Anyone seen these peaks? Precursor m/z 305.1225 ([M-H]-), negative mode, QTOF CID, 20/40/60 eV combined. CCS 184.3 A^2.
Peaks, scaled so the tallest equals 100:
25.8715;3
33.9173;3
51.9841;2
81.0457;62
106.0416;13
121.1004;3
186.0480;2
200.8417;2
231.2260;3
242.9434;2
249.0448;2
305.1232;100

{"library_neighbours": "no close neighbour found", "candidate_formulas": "C10H22N6OS2 (+0.4 ppm), C15H16F2N4O (+1.8 ppm), C11H21F3O6 (+2.5 ppm), C12H23ClN4OS (+5.4 ppm), C9H19ClN8O2 (-7.1 ppm); 35 CHNOPSFCl formulas within 10 ppm", "formula": "C15H16F2N4O", "precursor_ion": "C15H15F2N4O-", "fragments": "106.0416 C5H4N3-; 81.0457 C4H5N2-", "smiles": "Cc1[nH]ncc1C(=O)NC1CCN(c2ccc(F)cc2F)C1", "name": "N-[1-(2,4-difluorophenyl)pyrrolidin-3-yl]-5-methyl-1H-pyrazole-4-carboxamide"}
